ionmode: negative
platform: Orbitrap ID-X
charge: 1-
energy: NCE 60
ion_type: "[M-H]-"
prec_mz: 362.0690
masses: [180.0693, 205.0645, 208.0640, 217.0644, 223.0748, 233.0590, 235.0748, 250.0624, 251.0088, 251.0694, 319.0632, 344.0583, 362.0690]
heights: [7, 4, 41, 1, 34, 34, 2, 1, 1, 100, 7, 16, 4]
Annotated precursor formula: C20H13ClN3O2-
Can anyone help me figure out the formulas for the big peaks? 344.0583 C20H11ClN3O-, 251.0694 C14H9N3O2-, 223.0748 C13H9N3O-
Composition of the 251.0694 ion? C14H9N3O2-
Empirical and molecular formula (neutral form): C20H14ClN3O2
Sum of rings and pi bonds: 15
What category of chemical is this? Phenylbenzimidazoles
Assigned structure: NC(=O)c1ccc2nc(-c3ccc(Oc4ccc(Cl)cc4)cc3)[nH]c2c1
